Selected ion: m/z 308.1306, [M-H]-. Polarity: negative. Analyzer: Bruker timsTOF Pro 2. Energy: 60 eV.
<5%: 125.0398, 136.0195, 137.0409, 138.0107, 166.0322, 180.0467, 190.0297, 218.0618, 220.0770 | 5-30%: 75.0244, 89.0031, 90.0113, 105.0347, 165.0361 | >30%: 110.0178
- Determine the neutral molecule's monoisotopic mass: 309.1376
- Precursor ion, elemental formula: C16H19FNO4-
- Annotate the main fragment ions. 166.0322 C8H5FNO2-, 165.0361 C9H6FO2-, 110.0178 C6H3FO-, 105.0347 C7H5O-, 90.0113 C6H2O-, 89.0031 C6HO-, 75.0244 C6H3-
- Suggest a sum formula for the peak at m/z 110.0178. C6H3FO-
- How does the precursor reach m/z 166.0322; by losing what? C8H14O2
- Which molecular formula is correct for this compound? C16H20FNO4
- What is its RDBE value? 7
- Functional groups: carboxylic acid; amide; methoxy; benzene ring; piperidine; aryl fluoride
- Translate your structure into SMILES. COc1ccc(C(=O)N2CCCCC2CCC(=O)O)cc1F
